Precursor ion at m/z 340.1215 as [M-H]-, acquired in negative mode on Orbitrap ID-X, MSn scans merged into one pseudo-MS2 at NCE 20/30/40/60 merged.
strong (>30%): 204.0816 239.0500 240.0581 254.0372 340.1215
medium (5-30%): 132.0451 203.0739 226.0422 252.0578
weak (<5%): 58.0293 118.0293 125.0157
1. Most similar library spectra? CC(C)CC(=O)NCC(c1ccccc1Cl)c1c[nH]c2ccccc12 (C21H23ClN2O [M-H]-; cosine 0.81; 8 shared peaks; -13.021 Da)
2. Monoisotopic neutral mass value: 341.1295
3. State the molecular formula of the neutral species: C19H20ClN3O
4. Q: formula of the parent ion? C19H19ClN3O-
5. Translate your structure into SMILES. NC(=O)CCNCC(c1ccccc1Cl)c1c[nH]c2ccccc12
